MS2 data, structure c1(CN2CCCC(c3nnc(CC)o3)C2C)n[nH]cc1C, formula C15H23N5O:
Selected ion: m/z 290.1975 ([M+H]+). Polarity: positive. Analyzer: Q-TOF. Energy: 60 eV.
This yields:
68.0502 3 C4H6N+
95.0611 100 C5H7N2+
98.0603 5
140.1193 3 C7H14N3+
153.1032 46 C8H13N2O+
Ion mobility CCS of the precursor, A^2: 169.3
